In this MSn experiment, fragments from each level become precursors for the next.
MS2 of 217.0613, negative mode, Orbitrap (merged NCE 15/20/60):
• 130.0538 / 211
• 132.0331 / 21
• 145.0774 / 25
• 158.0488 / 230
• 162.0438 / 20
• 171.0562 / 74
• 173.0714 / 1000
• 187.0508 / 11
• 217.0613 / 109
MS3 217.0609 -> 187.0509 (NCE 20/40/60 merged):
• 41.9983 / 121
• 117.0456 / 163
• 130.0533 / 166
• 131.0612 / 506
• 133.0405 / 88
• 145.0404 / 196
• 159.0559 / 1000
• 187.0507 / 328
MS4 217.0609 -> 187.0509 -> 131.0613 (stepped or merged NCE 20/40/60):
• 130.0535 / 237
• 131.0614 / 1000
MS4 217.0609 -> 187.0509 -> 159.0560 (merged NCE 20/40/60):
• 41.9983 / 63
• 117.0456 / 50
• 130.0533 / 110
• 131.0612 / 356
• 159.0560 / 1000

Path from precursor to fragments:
C11H9N2O3- -(CH2O)-> C10H7N2O2- -(C2O2)-> C8H7N2-
C11H9N2O3- -(CH2O)-> C10H7N2O2- -(CO)-> C9H7N2O-
Precursor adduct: [M-H]-. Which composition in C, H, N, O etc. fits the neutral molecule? C11H10N2O3. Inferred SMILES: C(CC(=O)O)c1nc2ccccc2[nH]c1=O.
